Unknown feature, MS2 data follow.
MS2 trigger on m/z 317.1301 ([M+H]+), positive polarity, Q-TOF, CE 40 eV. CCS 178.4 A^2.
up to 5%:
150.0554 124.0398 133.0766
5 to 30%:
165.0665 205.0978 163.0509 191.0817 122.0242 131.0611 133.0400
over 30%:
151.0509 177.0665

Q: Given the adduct [M+H]+, what is the neutral mass? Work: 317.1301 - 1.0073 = 316.1228 Da.
Accurate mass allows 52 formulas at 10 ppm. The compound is C17H17FN2O3 (+1.6 ppm, 10 rings plus double bonds).
Assign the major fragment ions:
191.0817 C10H11N2O2+, loss of C7H7FO
150.0554 C8H8NO2+, loss of C9H10FNO
133.0400 C7H5N2O+, loss of C10H13FO2
124.0398 C6H6NO2+, loss of C11H12FNO
122.0242 C6H4NO2+, loss of C11H14FNO
Match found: C17H17FN2O3 / O=C(O)c1ccc(N2CCC(Oc3ccc(F)cc3)CC2)nc1
